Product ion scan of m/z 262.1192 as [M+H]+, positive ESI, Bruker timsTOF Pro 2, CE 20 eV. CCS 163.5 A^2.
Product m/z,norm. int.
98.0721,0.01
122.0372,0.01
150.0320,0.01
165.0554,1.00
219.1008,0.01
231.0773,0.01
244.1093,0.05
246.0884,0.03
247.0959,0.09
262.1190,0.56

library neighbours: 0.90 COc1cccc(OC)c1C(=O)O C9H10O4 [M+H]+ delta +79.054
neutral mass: 261.1113
candidate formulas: C13H15N3O3 (+2.2 ppm), C12H20ClNO3 (-4.8 ppm), C11H12FN7 (-7.3 ppm); 15 CHNOPSFCl formulas within 10 ppm
formula: C13H15N3O3
groups: amide; methoxy; benzene ring; pyrazole
smiles: COc1cccc(C(=O)Nc2cnn(C)c2)c1OC
